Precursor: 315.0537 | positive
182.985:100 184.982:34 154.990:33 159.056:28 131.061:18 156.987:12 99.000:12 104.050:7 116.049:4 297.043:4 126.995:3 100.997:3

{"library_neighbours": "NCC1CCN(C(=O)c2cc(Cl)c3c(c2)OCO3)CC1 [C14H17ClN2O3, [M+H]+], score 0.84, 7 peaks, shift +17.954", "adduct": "[M+H]+", "formula": "C16H11ClN2O3", "smiles": "Cc1cccc(NC(=O)c2cc(Cl)c3c(c2)OCO3)c1C#N", "name": "7-chloro-N-(2-cyano-3-methylphenyl)-1,3-dioxaindane-5-carboxamide", "instrument": "Bruker timsTOF Pro 2", "collision_energy": "40 eV", "ccs": "169.1"}
